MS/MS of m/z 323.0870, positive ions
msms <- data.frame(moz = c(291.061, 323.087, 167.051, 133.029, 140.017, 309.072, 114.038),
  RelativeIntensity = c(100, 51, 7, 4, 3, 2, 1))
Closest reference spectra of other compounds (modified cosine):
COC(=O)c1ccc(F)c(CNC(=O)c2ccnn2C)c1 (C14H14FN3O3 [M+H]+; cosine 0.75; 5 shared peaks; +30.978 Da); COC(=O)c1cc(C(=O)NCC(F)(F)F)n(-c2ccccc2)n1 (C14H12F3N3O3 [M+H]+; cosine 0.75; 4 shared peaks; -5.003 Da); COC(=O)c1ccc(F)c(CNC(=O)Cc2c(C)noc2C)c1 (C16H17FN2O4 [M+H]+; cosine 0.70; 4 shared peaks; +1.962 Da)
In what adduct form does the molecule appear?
[M+H]+
MolecularFormula:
C15H15FN2O3S
Annotate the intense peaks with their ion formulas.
291.061 C14H12FN2O2S+, 167.051 C9H8FO2+
Assigned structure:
COC(=O)c1ccc(F)c(CNC(=O)c2sc(C)nc2C)c1
MS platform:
Bruker timsTOF Pro 2
CE:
20 eV
CCS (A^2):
178.6
